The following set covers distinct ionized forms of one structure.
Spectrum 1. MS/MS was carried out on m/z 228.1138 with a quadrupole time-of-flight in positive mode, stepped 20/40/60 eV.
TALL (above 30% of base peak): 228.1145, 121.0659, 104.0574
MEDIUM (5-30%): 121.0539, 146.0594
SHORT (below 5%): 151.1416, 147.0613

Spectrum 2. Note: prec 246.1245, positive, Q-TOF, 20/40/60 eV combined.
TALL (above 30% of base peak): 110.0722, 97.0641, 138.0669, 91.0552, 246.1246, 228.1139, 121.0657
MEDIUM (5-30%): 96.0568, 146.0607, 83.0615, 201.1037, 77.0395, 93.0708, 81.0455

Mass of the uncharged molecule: 245.1171 from 228.1138 as [M+H-H2O]+; 245.1172 from 246.1245 as [M+H]+.
{"formula": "C13H15N3O2", "fragments": "from the [M+H]+ precursor, 228.1139 C13H14N3O+; 138.0669 C6H8N3O+; 121.0657 C8H9O+; 110.0722 C5H8N3+; 91.0552 C7H7+", "smiles": "Cc1cccc(OCC(=O)Nc2cc(C)n[nH]2)c1", "name": "N-(3-methyl-1H-pyrazol-5-yl)-2-(3-methylphenoxy)acetamide"}
